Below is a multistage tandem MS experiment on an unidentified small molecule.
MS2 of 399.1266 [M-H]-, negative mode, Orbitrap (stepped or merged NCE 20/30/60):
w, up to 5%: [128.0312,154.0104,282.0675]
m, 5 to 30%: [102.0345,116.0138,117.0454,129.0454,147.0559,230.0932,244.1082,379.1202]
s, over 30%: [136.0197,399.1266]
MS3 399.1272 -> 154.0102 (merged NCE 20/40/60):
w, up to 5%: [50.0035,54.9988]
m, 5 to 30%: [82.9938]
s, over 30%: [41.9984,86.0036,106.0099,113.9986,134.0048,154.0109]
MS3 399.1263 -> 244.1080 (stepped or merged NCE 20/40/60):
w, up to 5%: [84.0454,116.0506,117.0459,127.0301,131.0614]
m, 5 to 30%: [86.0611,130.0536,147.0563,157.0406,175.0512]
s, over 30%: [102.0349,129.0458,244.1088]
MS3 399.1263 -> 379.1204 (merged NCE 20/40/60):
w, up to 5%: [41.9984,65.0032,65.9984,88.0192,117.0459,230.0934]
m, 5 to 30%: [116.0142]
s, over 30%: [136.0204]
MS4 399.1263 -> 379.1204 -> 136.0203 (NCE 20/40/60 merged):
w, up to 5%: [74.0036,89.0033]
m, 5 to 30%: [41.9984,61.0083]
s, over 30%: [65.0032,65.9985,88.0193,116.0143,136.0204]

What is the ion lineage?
C20H17F2N4O3- -(C7H3F2NO)-> C13H14N3O2-
C20H17F2N4O3- -(FH)-> C20H16FN4O3- -(C13H13N3O2)-> C7H3FNO-
Elemental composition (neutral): C20H18F2N4O3. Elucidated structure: N(C(=O)Cn1nc(C(=O)N2CCOCC2)c2ccccc21)c1ccc(F)cc1F. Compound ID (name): N-(2,4-DIFLUOROPHENYL)-2-[3-(MORPHOLINE-4-CARBONYL)-1H-INDAZOL-1-YL]ACETAMIDE.
